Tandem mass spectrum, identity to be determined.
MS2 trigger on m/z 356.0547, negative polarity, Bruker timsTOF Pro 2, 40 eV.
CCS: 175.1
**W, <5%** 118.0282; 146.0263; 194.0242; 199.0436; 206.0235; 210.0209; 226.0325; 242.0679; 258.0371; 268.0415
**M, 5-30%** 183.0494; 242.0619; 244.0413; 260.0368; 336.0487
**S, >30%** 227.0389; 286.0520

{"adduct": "[M-H]-", "neutral_mass": "357.0624", "precursor_ion": "C16H10F4NO4-", "formula": "C16H11F4NO4", "groups": "ester, amide, methoxy, benzene ring, aryl fluoride", "smiles": "C(=O)(OC)c1cc(NC(=O)c2ccccc2OC(F)F)c(F)cc1F"}
